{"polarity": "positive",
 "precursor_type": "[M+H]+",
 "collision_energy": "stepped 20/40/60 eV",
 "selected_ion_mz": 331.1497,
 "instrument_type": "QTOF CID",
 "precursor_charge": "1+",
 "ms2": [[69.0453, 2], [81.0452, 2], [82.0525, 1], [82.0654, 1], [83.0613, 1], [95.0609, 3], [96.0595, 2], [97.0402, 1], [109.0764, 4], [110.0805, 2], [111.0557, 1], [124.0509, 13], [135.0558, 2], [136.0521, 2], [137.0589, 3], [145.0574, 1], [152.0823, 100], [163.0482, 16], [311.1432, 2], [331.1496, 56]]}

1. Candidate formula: C13H17F3N6O
2. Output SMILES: CCc1nn(C)cc1NC(=O)NCc1cc(C(F)(F)F)nn1C
